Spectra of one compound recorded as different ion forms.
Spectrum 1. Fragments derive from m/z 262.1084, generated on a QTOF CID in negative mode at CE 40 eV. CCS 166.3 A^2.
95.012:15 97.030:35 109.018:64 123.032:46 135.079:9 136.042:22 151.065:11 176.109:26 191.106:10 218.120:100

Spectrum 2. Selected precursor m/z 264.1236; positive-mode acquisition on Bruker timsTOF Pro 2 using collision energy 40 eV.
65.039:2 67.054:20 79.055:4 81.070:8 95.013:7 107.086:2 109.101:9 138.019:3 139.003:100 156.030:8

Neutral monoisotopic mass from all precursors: 263.1157 from 262.1084 as [M-H]-, 263.1163 from 264.1236 as [M+H]+.
{"formula": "C14H17NO4", "fragments": "from the [M-H]- precursor, 218.120 C13H16NO2-, 176.109 C11H14NO-, 123.032 C6H5NO2-, 109.018 C5H3NO2-, 97.030 C5H5O2-", "smiles": "O=C(O)c1ccc(C(=O)N2CCCC3CCCC32)o1"}
